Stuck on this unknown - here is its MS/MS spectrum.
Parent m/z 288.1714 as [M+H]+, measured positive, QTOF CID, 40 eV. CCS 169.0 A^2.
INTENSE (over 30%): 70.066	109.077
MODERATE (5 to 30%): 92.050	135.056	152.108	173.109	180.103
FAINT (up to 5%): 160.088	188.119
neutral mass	287.1634
formula	C16H21N3O2
groups	amide, pyridine, pyrrolidine
smiles	Cc1cccc(NC(=O)C2CCCN2C(=O)CC2CC2)n1
